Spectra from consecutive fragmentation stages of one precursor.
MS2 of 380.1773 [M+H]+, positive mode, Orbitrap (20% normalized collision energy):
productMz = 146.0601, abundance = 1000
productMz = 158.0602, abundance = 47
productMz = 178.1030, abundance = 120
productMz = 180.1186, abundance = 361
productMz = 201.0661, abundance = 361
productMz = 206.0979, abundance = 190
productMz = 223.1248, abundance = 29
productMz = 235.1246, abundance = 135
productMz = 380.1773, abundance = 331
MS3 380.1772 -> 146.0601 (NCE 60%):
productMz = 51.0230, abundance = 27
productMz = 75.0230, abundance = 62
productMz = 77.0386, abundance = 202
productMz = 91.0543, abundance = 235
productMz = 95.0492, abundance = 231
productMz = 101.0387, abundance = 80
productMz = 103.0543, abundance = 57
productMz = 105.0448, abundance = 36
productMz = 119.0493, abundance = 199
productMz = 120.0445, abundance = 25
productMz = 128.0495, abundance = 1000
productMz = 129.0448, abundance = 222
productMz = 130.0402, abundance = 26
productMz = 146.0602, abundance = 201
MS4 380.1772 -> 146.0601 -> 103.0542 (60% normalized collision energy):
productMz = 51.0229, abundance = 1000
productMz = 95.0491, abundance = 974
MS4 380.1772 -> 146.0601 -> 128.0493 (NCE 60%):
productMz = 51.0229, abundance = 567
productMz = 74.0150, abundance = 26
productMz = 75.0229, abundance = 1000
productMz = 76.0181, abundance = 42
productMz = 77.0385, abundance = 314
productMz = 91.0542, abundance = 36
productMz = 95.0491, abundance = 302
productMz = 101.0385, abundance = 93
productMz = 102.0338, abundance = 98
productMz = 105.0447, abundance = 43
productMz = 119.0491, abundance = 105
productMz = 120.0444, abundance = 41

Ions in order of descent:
C22H23FN3O2+ -(C13H15FN2O)-> C9H8NO+ -(CHNO)-> C8H7+
C22H23FN3O2+ -(C13H15FN2O)-> C9H8NO+ -(H2O)-> C9H6N+
1. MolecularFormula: C22H22FN3O2
2. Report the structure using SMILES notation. O=C(NCc1c[nH]c(=O)c2ccccc12)N1CCCCC1c1ccc(F)cc1
